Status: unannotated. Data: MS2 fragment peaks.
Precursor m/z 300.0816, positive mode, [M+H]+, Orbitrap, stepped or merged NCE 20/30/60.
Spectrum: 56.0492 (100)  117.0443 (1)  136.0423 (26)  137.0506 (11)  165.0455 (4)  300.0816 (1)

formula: C12H14FN3O3S
groups: primary amine, benzene ring, aryl fluoride
smiles: CS(=O)(=O)CCC(N)c1nc(-c2ccccc2F)no1
